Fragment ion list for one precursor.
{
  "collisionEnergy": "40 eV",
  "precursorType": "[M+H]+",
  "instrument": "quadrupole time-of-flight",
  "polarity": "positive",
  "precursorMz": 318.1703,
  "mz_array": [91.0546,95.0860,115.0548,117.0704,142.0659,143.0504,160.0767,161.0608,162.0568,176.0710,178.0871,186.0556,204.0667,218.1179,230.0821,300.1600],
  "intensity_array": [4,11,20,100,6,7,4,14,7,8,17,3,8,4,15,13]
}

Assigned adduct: [M+H]+. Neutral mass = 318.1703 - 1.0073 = 317.1630 Da.
Mass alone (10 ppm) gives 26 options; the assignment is C18H23NO4, error +1.0 ppm, RDBE 8.
The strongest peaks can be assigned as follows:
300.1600 C18H22NO3+, loss of water (H2O)
230.0821 C13H12NO3+, loss of C5H12O
178.0871 C10H12NO2+, loss of C8H12O2
161.0608 C10H9O2+, loss of C8H15NO2
117.0704 C9H9+, loss of C9H15NO4
115.0548 C9H7+, loss of C9H17NO4
95.0860 C7H11+, loss of C11H13NO4
Interpreted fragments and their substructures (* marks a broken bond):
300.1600 *C(=O)c1cccc2c1CCN(C(=O)C1CCCOC1CC)C2
230.0821 *CC(*)C(=O)N1CCc2c(cccc2C(=O)O)C1
178.0871 *N1CCc2c(cccc2C(=O)O)C1
161.0608 *CCc1c(C*)cccc1C(=O)O
So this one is 2-(2-ethyloxane-3-carbonyl)-1,2,3,4-tetrahydroisoquinoline-5-carboxylic acid, C18H23NO4, with SMILES C1CCC(C(=O)N2CCc3c(cccc3C(=O)O)C2)C(CC)O1.
Closely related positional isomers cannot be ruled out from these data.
